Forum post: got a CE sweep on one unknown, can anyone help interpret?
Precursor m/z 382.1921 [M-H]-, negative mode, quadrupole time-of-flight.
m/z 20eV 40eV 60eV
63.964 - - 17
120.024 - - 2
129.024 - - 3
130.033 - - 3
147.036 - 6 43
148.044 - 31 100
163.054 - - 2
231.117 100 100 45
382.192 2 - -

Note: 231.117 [C10H19N2O2S-] is the top peak at low CE, replaced by 148.044 [C5H10NO2S-] once the energy is high.
Question: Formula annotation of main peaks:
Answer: 231.117 C10H19N2O2S-, 148.044 C5H10NO2S-, 63.964 O2S-
Question: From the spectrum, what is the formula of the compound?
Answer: C17H29N5O3S
Question: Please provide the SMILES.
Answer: c1c(NC(=O)N2CCCC(S(=O)(=O)NC3CCCC3)C2)cnn1CCC
